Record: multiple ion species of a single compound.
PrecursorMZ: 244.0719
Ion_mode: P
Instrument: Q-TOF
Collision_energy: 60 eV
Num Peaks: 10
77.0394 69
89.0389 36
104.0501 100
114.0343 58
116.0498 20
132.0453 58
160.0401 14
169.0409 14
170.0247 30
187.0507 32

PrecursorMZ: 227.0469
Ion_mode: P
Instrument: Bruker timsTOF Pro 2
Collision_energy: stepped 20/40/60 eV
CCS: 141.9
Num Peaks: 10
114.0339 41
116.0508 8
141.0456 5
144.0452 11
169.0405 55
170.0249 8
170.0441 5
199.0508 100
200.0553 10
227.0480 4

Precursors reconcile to 243.0646 from 244.0719 as [M+H]+; 243.0662 from 227.0469 as [M+H-NH3]+.
{"formula": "C12H9N3O3", "fragments": "from the [M+H]+ precursor, 187.0507 C10H7N2O2+, 170.0247 C10H4NO2+, 169.0409 C10H5N2O+, 77.0394 C6H5+", "smiles": "NC(=O)Cn1cnc2c(oc3ccccc32)c1=O"}
